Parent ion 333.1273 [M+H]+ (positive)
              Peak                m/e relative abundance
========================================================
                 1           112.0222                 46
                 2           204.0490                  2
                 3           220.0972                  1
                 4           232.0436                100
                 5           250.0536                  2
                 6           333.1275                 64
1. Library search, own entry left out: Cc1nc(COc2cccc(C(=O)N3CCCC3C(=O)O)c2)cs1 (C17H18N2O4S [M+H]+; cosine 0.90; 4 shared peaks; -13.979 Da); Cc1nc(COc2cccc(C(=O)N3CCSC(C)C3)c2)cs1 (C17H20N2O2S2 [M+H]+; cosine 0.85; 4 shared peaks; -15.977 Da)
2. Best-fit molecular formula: C17H20N2O3S
3. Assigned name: 3-[(2-methyl-1,3-thiazol-4-yl)methoxy]-N-[(oxolan-3-yl)methyl]benzamide
4. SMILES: Cc1nc(COc2cccc(C(=O)NCC3CCOC3)c2)cs1
5. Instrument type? Bruker timsTOF Pro 2
6. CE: 20 eV
7. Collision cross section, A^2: 175.9
